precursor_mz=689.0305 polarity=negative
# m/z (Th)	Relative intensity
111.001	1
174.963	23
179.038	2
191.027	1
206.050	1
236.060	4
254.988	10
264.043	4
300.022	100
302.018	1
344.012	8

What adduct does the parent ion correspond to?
[2M-H]-
Which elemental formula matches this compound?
C12H12ClN3O5S
Number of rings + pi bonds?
8
Elucidated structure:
O=C(O)c1ccc(S(=O)(=O)Nc2cnn(CCO)c2)cc1Cl
Compound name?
2-chloro-4-{[1-(2-hydroxyethyl)-1H-pyrazol-4-yl]sulfamoyl}benzoic acid
Instrument:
Bruker timsTOF Pro 2
Which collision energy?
60 eV
Collision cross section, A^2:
231.9
